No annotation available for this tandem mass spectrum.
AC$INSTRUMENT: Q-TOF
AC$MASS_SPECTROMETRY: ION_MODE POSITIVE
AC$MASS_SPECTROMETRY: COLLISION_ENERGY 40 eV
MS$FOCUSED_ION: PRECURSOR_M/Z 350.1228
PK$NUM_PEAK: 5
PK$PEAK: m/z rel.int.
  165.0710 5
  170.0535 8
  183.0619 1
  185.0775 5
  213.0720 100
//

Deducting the [M+H]+ adduct from the precursor gives 350.1228 - 1.0073 = 349.1155 Da.
80 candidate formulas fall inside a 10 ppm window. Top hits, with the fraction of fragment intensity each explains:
C8H16ClF4N9 +0.5 ppm, 100%
C18H20FNO3S +2.1 ppm, 100%
C14H19N7S2 +3.4 ppm, 100%
C19H13F2N5 +4.6 ppm, 100%
Fragment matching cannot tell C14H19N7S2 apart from C18H20FNO3S; the correct formula is C18H20FNO3S (+2.1 ppm, RDBE 9).
Top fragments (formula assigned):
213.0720 C14H10FO+, loss of C4H11NO2S
185.0775 C13H10F+, loss of C5H11NO3S
170.0535 C12H7F+, loss of C6H14NO3S
Putative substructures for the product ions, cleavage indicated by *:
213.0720 *C(=O)c1ccc(-c2ccc(C)cc2)cc1F
185.0775 *c1ccc(-c2ccc(C)cc2)cc1F
170.0535 *c1ccc(-c2ccc(*)c(F)c2)cc1
Structure: CCS(=O)(=O)CCNC(=O)c1ccc(-c2ccc(C)cc2)cc1F (C18H20FNO3S).
